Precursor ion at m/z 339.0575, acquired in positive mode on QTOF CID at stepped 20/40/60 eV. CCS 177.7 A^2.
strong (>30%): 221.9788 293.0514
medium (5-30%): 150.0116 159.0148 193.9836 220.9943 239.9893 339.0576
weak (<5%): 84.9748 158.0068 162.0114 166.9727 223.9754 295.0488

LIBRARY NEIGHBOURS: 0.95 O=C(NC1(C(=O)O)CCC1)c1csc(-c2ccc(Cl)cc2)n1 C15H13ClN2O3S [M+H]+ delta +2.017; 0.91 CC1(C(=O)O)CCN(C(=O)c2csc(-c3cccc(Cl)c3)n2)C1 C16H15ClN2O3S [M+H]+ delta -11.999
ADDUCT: [M+H]+
FORMULA: C15H15ClN2O3S
FRAGMENTS: 293.0514 C14H14ClN2OS+; 221.9788 C10H5ClNOS+; 193.9836 C9H5ClNS+
SMILES: CCC(C)(NC(=O)c1csc(-c2ccccc2Cl)n1)C(=O)O
